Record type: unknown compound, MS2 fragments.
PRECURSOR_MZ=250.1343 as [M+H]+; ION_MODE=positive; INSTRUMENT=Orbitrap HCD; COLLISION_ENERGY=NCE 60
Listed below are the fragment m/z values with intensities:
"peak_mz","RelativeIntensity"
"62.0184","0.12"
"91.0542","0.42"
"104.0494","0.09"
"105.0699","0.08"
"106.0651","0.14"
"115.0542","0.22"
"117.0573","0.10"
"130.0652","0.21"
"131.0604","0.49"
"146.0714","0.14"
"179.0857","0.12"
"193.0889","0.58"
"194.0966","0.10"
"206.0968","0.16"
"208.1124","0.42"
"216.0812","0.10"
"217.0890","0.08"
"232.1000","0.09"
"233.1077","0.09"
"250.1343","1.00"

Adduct [M+H]+ -> M = 250.1343 - 1.0073 = 249.1270 Da
Considering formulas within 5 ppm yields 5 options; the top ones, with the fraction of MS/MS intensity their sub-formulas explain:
C16H15N3 +1.7 ppm, 94%
C13H16FN3O -2.9 ppm, 54%
C6H13F2N9 +3.3 ppm, 94%
Result: C16H15N3 (+1.7 ppm, RDBE 11). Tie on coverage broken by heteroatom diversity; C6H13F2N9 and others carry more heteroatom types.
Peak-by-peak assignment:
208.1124 C15H14N+, loss of CH2N2
206.0968 C15H12N+, loss of CH4N2
193.0889 C14H11N+, loss of C2H5N2
131.0604 C8H7N2+, loss of C8H9N
130.0652 C9H8N+, loss of C7H8N2
115.0542 C9H7+, loss of C7H9N3
91.0542 C7H7+, loss of C9H9N3; benzyl/tropylium
Candidate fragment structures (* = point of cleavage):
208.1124 *CC1c2ccccc2Cc2ccccc2N1*
206.0968 *CC1c2ccccc2Cc2ccccc2N1*
193.0889 *C1c2ccccc2Cc2ccccc2N1*
Identification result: epinastine (C16H15N3) with SMILES NC1=NCC2c3ccccc3Cc3ccccc3N12.
